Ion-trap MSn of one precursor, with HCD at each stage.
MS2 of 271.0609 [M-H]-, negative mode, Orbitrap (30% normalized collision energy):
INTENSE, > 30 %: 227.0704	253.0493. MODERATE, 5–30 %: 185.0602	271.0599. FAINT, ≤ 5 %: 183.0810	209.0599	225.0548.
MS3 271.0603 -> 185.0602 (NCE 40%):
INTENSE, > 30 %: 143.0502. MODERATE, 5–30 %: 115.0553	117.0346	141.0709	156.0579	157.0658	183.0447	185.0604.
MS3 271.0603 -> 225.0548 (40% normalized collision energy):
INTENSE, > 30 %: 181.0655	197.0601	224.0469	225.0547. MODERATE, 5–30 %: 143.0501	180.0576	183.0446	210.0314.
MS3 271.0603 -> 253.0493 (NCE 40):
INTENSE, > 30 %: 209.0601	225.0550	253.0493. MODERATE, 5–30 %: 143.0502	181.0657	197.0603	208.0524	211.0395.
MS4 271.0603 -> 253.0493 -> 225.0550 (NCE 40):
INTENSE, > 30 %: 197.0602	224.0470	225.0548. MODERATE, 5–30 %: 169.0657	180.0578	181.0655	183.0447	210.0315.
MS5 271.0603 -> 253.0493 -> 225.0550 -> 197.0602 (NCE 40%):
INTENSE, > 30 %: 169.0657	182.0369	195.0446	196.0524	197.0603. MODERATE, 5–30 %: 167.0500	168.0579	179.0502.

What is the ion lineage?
C15H11O5- -(CH2O2)-> C14H9O3-
C15H11O5- -(H2O)-> C15H9O4- -(CO)-> C14H9O3- -(CO)-> C13H9O2-
{"formula": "C15H12O5", "class": "Benzenoids > Benzene and substituted derivatives > Benzoic acids and derivatives", "smiles": "c1c(O)cc(O)c2c1CC(c1ccc(O)cc1)OC2=O", "name": "(3R)-6,8-dihydroxy-3-(4-hydroxyphenyl)-3,4-dihydroisochromen-1-one"}
